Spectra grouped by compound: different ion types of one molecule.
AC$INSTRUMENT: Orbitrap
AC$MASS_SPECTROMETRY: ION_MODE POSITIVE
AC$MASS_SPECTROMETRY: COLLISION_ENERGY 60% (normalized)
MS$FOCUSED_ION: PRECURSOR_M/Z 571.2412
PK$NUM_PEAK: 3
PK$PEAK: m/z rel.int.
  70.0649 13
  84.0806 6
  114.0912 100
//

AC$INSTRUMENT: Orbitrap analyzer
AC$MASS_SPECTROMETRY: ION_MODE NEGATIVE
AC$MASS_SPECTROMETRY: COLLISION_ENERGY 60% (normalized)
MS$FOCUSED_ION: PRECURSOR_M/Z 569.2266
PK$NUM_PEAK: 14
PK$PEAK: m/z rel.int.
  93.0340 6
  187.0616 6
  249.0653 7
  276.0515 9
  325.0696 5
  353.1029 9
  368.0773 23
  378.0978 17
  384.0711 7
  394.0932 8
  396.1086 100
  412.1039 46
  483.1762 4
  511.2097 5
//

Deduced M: 570.2339 from 571.2412 as [M+H]+; 570.2339 from 569.2266 as [M-H]-.
formula: C29H30N8O5
fragments: from the [M+H]+ precursor, 114.0912 C6H12NO+; 84.0806 C5H10N+; 70.0649 C4H8N+
smiles: CCn1c(-c2nonc2N)nc2cnc(Oc3cccc(NC(=O)c4ccc(OCCN5CCOCC5)cc4)c3)cc21
